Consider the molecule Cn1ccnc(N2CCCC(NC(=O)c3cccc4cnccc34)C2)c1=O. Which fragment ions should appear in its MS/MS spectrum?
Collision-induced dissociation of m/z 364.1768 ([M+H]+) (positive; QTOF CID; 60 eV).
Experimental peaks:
128.0498,100 <C9H6N+>;156.0460,57 <C10H6NO+>;164.0819,28 <C8H10N3O+>;138.0669,21 <C6H8N3O+>;101.0385,12;111.0558,10 <C5H7N2O+>;173.0718,9 <C10H9N2O+>;192.1135,7 <C10H14N3O+>;150.0665,6 <C7H8N3O+>;126.0662,5 <C5H8N3O+>;130.0661,4 <C9H8N+>;77.0385,4 <C6H5+>;83.0603,3 <C4H7N2+>;95.0608,3 <C5H7N2+>;151.0879,3 <C8H11N2O+>;80.0496,3 <C5H6N+>;146.0616,2;149.0584,2
Collision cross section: 191.6
